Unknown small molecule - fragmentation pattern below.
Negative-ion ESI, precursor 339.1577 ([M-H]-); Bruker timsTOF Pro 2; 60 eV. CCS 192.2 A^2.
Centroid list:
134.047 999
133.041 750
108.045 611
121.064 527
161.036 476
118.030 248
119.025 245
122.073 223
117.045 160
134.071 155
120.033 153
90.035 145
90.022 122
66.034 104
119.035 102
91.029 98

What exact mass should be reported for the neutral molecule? 340.1648
Which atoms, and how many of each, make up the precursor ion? C17H19N6O2-
Which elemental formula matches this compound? C17H20N6O2
Q: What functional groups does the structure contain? amide, tertiary amine, nitrile, furan
Inferred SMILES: Cc1oc(NC(=O)CN2CCn3c(nnc3C3CC3)C2)c(C#N)c1C
